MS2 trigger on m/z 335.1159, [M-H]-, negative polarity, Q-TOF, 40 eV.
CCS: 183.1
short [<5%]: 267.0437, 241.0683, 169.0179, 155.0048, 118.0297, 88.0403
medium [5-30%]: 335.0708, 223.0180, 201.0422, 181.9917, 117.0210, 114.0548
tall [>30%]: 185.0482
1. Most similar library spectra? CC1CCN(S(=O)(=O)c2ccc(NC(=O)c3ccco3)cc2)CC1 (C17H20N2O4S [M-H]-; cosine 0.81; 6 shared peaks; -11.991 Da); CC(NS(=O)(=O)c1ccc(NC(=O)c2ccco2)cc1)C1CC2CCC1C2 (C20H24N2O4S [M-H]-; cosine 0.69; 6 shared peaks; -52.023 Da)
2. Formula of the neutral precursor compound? C17H21ClN2O3
3. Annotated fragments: 114.0548 C5H8NO2-; 88.0403 C3H6NO2-
4. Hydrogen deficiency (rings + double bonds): 8
5. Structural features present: amide; methoxy; benzene ring; aryl chloride
6. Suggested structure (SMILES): COCC(=O)NC1CN(C(=O)C2(Cc3ccccc3Cl)CC2)C1
